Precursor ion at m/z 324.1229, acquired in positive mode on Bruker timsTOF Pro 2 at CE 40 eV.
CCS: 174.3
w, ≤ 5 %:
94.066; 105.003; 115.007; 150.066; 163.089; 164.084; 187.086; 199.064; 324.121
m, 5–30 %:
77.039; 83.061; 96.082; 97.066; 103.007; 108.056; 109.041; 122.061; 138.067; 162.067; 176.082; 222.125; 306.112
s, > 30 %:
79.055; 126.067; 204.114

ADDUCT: [M+H]+
NEUTRAL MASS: 323.1149
FORMULA: C14H18ClN5O2
FRAGMENTS: 222.125 C11H16N3O2+; 204.114 C11H14N3O+; 176.082 C9H10N3O+; 126.067 C5H8N3O+; 122.061 C7H8NO+; 96.082 C6H10N+; 79.055 C6H7+; 77.039 C6H5+
SMILES: Cc1cc(O)nc(NC2CC(Cn3cc(Cl)cn3)CC2O)n1
